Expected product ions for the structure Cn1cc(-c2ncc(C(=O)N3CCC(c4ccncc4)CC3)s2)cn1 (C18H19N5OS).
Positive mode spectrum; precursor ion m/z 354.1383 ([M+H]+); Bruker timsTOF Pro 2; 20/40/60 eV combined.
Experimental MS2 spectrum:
120.056[6]
120.081[32]
130.066[3]
132.081[3]
137.017[4]
144.081[4]
146.097[4]
161.108[3]
164.028[76]
166.024[4]
192.023[38]
354.139[100]
CCS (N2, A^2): 196.3
